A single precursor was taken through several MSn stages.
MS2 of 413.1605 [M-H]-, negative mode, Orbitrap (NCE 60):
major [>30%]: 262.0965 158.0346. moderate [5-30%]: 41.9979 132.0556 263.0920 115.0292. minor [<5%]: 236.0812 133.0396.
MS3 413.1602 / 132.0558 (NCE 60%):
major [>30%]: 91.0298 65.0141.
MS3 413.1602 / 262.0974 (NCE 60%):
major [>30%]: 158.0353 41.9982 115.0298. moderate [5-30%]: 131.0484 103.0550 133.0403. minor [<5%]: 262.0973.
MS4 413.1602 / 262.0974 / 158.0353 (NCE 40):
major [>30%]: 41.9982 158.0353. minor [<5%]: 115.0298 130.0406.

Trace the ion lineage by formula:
C24H21N4O3-, minus C17H15NO3 gives C7H6N3-
C24H21N4O3-, minus C8H9NO2 gives C16H12N3O-, minus C8H8 gives C8H4N3O-
{"formula": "C24H22N4O3", "smiles": "CC(NC(=O)OCc1ccccc1)c1ccc(C(=O)Nc2ccnc3[nH]ccc23)cc1"}
